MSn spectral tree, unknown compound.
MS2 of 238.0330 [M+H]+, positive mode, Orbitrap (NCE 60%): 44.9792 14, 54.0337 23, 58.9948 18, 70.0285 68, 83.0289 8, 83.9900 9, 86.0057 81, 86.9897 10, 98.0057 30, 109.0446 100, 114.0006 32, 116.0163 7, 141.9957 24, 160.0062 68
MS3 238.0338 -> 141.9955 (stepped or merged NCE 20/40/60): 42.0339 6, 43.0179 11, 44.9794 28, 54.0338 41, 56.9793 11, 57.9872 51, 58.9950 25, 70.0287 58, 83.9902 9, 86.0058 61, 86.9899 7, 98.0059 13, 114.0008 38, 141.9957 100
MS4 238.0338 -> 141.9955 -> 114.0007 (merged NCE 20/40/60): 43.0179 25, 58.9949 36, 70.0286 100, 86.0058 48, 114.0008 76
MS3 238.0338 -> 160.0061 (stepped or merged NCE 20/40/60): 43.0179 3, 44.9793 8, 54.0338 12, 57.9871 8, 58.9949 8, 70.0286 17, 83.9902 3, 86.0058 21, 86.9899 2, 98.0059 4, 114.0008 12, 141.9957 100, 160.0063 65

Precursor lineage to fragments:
C11H9FNO2S+ -(C6H5F)-> C5H4NO2S+ -(CO)-> C4H4NOS+
Formula: C11H8FNO2S
Smiles: O=C(O)c1cnc(Cc2ccccc2F)s1
